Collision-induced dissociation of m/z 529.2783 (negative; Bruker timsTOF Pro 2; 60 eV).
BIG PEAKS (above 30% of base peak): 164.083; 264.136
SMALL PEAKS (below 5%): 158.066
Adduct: [2M-H]-
Formula: C13H19N3O3
Precursor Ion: C26H37N6O6-
Fragments: 264.136 C13H18N3O3-; 164.083 C8H10N3O-
Smiles: CC(C)c1ncncc1C(=O)NCC(C)(C)C(=O)O
